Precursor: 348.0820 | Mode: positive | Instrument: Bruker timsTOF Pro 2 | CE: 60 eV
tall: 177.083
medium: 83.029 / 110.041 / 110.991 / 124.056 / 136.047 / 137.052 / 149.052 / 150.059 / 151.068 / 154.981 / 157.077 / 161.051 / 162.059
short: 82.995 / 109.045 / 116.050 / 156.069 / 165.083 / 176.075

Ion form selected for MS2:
[M+H]+
Predicted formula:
C16H14FN3O3S
What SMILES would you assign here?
c1ccc(F)c2nc(CCNC(=O)c3ccc(C(=O)O)s3)n(C)c12
Identify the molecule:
5-{[2-(4-fluoro-1-methyl-1H-1,3-benzodiazol-2-yl)ethyl]carbamoyl}thiophene-2-carboxylic acid
